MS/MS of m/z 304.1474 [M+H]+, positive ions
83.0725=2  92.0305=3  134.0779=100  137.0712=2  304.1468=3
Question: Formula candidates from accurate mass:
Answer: C13H19F2N3O3 (+2.2 ppm), C12H24ClF2NO3 (-3.8 ppm), C8H20ClF2N7O (+5.1 ppm), C14H26NO2PS (-6.8 ppm), C21H18FN (-7.3 ppm); 29 CHNOPSFCl formulas within 10 ppm
Question: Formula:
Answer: C13H19F2N3O3
Question: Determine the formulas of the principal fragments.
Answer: 134.0779 C6H10F2N+; 92.0305 C3H4F2N+
Question: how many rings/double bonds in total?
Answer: 5
Question: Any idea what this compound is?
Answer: 2-{[(2S)-2-(difluoromethyl)pyrrolidin-1-yl]methyl}-5-(3-methoxyoxolan-3-yl)-1,3,4-oxadiazole
Question: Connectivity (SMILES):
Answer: COC1(c2nnc(CN3CCCC3C(F)F)o2)CCOC1
Question: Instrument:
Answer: Bruker timsTOF Pro 2
Question: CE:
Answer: 20/40/60 eV combined
Question: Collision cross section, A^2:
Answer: 169.8
